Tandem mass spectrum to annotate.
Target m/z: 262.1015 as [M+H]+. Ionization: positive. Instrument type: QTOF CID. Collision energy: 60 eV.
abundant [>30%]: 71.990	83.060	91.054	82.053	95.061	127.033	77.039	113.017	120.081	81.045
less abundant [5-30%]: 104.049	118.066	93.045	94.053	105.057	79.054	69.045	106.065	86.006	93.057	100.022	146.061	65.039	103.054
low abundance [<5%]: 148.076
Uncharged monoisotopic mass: 261.0936. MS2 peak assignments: 127.033 C5H7N2S+; 120.081 C8H10N+; 113.017 C4H5N2S+; 91.054 C7H7+; 83.060 C4H7N2+; 82.053 C4H6N2+; 77.039 C6H5+; 71.990 C2H2NS+. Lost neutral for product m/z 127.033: C8H9NO. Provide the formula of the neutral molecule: C13H15N3OS. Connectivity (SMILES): CN(C(=O)CSc1nccn1C)c1ccccc1.
